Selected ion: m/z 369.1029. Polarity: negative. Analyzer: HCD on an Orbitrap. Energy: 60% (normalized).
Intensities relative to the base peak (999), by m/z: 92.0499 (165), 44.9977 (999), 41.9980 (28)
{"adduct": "[M+HCOO]-", "formula": "C17H16N4OS", "fragments": "92.0499 C6H6N-", "diagnostic_ions": "41.9980 = cyanate", "groups": "urea; benzene ring; pyridine; thiazole", "smiles": "O=C(NCCc1csc(-c2ccccn2)n1)Nc1ccccc1"}
